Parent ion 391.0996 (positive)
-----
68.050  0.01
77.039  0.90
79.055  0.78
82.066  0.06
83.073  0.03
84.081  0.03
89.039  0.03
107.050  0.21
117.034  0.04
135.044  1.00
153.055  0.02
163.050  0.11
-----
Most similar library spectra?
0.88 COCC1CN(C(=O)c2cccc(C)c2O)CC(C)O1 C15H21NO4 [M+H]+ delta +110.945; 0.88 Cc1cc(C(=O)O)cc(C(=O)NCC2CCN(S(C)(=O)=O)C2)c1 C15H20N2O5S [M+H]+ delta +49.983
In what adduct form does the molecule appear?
[M+H]+
Which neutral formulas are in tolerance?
C15H22N2O6S2 (+1.0 ppm), C12H23FN2O7S2 (-1.9 ppm), C10H20FN4O9P (-7.4 ppm); 183 CHNOPSFCl formulas within 10 ppm
Write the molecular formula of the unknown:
C15H22N2O6S2
Characteristic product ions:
84.081 = tetrahydropyridinium (piperidine type); 77.039 = phenyl
Equivalents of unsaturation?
6
Output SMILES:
Cc1cc(S(=O)(=O)N2CCCC(S(=O)(=O)N(C)C)C2)ccc1C(=O)O
Instrument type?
Bruker timsTOF Pro 2
Collision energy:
60 eV
CCS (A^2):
183.2
